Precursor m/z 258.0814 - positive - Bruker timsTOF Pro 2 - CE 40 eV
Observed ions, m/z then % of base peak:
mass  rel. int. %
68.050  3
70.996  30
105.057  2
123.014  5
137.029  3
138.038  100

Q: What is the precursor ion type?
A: [M+H]+
Q: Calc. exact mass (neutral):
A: 257.0735
Q: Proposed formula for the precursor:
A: C12H12N5S+
Q: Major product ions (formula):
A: 138.038 C7H8NS+; 123.014 C6H5NS+
Q: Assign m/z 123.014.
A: C6H5NS+
Q: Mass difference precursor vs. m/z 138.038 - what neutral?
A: C5H4N4
Q: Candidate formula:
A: C12H11N5S
Q: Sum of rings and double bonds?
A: 10
Q: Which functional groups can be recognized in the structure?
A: nitrile, thiazole, pyrimidine
Q: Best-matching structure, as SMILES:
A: N#Cc1cncnc1NCc1csc(C2CC2)n1
